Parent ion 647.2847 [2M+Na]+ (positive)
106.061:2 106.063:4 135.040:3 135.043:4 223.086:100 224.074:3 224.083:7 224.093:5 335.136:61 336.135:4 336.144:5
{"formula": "C18H20N2O3", "precursor_ion": "C36H40N4NaO6+", "rdbe": "10", "smiles": "CC(NC(=O)c1ccc(Cn2cccc2)cc1)(C(=O)O)C1CC1", "instrument": "Bruker timsTOF Pro 2", "collision_energy": "40 eV", "ccs": "259.7"}
